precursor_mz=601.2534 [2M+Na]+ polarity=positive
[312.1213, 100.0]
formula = C16H19NO4
fragments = 312.1213 C16H19NNaO4+
instrument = Bruker timsTOF Pro 2
collision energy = 20 eV
ccs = 245.8
